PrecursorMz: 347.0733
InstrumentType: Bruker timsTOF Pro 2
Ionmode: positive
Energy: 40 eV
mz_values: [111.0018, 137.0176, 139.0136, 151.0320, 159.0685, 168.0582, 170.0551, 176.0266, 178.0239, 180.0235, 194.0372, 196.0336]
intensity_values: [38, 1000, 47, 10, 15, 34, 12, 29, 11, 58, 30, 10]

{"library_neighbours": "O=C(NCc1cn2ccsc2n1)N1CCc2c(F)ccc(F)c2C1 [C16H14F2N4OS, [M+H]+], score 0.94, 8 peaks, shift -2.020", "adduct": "[M+H]+", "neutral_mass": "346.0655", "candidate_formulas": "C16H15ClN4OS (+1.5 ppm), C11H15N4O7P (-5.2 ppm), C17H16ClN2O2P (+6.4 ppm); 121 CHNOPSFCl formulas within 10 ppm", "formula": "C16H15ClN4OS", "smiles": "O=C(NCc1cn2ccsc2n1)N1CCc2ccc(Cl)cc2C1"}
